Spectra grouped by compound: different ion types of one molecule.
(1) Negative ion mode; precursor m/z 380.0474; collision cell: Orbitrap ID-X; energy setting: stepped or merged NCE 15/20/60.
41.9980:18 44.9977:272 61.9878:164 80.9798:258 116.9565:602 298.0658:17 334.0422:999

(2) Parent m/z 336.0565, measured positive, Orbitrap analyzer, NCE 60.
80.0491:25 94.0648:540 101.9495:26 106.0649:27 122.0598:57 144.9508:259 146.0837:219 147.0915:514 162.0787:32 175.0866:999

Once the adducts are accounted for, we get 335.0492 from 380.0474 as [M+HCOO]-; 335.0492 from 336.0565 as [M+H]+.
Q: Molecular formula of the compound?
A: C15H14ClN3O2S
Q: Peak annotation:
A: from the [M+H]+ precursor, 175.0866 C10H11N2O+, 147.0915 C9H11N2+, 146.0837 C9H10N2+, 144.9508 C5H2ClOS+, 94.0648 C6H8N+
Q: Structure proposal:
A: Cn1cc(-c2ccco2)nc1CCNC(=O)c1ccc(Cl)s1
